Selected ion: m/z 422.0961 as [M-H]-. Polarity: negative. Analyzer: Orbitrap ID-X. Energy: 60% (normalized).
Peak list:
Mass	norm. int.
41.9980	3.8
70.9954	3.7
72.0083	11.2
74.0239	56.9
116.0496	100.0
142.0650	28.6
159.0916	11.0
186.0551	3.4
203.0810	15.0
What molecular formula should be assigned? C22H18FN3O3S. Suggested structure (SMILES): O=C(Cc1csc(-c2ccc(F)cc2)n1)NC(Cc1c[nH]c2ccccc12)C(=O)O.
